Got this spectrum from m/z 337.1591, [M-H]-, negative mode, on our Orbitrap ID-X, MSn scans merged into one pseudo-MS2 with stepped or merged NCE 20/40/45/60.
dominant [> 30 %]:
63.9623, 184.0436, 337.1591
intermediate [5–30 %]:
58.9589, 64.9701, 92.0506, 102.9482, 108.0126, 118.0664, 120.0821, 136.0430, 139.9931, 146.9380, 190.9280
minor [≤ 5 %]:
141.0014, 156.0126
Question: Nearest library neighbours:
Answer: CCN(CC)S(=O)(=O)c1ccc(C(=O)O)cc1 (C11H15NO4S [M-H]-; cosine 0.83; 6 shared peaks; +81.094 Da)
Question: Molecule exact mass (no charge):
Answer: 338.1664
Question: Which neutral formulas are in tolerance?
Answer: C17H26N2O3S (-0.1 ppm), C25H22O (-2.0 ppm), C11H27N6O2PS (+2.9 ppm), C10H23FN8O2S (+4.5 ppm), C15H31O4PS (-5.0 ppm); 23 CHNOPSFCl formulas within 5 ppm
Question: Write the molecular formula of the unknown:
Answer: C17H26N2O3S
Question: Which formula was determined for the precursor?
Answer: C17H25N2O3S-
Question: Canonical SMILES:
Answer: CCN(CC)S(=O)(=O)c1ccc(C(=O)NC2CCCCC2)cc1
Question: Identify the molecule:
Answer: N-cyclohexyl-4-(diethylsulfamoyl)benzamide
